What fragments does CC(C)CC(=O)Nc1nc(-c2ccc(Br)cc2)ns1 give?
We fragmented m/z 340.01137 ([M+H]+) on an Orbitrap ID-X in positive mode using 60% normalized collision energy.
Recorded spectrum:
43.02904 42
47.99027 26
57.06978 197 C4H9+
75.00098 615
85.06471 24 C5H9O+
135.01361 97
177.03556 42 C8H7N3S+
180.95207 79
181.95991 161
213.93210 999
228.94319 29
255.95378 419 C8H7BrN3S+
